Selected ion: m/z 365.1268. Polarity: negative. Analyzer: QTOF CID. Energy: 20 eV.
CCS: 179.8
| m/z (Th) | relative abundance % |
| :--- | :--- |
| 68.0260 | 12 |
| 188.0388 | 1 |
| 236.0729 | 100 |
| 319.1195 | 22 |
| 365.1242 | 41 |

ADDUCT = [M+HCOO]-
NEUTRAL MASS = 320.1285
FORMULA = C15H17FN4O3
FRAGMENTS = 319.1195 C15H16FN4O3-; 236.0729 C12H11FNO3-; 68.0260 C2H2N3-
NEUTRAL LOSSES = CH2O2 (formic acid from the adduct) to 319.1195
SMILES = COc1cc(C(=O)N2CCC(O)(Cn3ccnn3)C2)ccc1F
NAME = 1-(4-fluoro-3-methoxybenzoyl)-3-[(1H-1,2,3-triazol-1-yl)methyl]pyrrolidin-3-ol
